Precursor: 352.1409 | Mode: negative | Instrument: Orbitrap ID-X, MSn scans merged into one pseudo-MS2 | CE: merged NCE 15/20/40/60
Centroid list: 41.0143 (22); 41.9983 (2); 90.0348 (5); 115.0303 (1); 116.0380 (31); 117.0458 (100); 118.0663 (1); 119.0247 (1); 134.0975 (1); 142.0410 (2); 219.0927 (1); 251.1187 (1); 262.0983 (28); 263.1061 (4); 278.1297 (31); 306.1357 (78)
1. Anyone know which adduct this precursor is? [M+HCOO]-
2. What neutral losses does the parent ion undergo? CH2O2 (formic acid from the adduct) to 306.1357
3. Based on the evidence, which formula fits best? C17H17N5O
4. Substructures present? amide; benzene ring
5. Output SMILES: CC(C)c1ccc(NC(=O)c2cccc(-n3cnnn3)c2)cc1
